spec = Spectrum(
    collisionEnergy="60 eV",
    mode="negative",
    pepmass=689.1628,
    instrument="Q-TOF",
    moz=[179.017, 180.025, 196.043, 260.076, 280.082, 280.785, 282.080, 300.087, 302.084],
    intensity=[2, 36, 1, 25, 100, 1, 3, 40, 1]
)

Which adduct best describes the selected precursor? [2M-H]-
What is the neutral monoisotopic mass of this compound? 345.0846
State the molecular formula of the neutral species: C15H17F2NO4S
Which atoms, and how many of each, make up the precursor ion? C30H33F4N2O8S2-
Main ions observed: 300.087 C14H16F2NO2S-
Does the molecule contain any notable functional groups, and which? carboxylic acid; sulfonamide; benzene ring; piperidine
Compound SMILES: O=C(O)C1CN(S(=O)(=O)c2ccc3c(c2)CCC3)CCC1(F)F
What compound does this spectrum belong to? 1-(2,3-dihydro-1H-indene-5-sulfonyl)-4,4-difluoropiperidine-3-carboxylic acid
